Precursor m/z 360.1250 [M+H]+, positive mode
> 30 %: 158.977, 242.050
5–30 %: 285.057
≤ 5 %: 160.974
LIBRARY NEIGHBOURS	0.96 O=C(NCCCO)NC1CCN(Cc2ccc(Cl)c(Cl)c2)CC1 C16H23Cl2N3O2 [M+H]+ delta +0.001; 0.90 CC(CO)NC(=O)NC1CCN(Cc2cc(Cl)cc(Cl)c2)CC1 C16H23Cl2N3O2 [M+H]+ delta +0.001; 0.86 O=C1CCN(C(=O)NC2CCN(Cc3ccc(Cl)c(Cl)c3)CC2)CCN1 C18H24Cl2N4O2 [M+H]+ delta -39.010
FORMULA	C16H23Cl2N3O2
FRAGMENTS	285.057 C13H15Cl2N2O+; 242.050 C12H14Cl2N+; 158.977 C7H5Cl2+
SMILES	CC(CO)NC(=O)NC1CCN(Cc2ccc(Cl)c(Cl)c2)CC1
INSTRUMENT	Bruker timsTOF Pro 2
COLLISION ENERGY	40 eV
CCS	185.4
